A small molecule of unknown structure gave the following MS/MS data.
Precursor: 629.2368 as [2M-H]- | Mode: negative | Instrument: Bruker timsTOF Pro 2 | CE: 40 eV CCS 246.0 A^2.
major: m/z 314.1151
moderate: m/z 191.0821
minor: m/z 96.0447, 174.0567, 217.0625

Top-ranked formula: C16H17N3O4. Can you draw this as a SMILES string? CC(NC(=O)NCc1ccco1)c1ccc2c(c1)NC(=O)CO2.
